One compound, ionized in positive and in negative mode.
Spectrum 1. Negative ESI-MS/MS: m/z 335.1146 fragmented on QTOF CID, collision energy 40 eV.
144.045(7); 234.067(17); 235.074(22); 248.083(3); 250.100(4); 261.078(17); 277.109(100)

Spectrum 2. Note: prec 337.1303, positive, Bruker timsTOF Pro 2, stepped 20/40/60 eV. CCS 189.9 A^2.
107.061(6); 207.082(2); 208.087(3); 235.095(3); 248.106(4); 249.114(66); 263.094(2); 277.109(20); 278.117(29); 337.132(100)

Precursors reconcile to 336.1219 from 335.1146 as [M-H]-; 336.1230 from 337.1303 as [M+H]+.
Predicted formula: C18H16N4O3
Main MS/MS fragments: from the [M-H]- precursor, 277.109 C16H13N4O-; 261.078 C15H9N4O-
Tentative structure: Cn1cc(-c2ccnc(C=Cc3ccc(OCC(=O)O)cc3)n2)cn1
Identify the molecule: 2-(4-{2-[4-(1-methyl-1H-pyrazol-4-yl)pyrimidin-2-yl]ethenyl}phenoxy)acetic acid
